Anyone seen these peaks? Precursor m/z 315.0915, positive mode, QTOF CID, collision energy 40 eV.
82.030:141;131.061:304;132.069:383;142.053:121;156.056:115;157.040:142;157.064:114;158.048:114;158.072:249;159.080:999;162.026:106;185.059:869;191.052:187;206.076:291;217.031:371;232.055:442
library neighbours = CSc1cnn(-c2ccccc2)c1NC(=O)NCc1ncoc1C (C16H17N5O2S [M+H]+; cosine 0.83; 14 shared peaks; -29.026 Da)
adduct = [M+H]+
formula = C15H14N4O2S
smiles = c1cc(CC(=O)Nc2c(SC)cnn2-c2ccccc2)no1
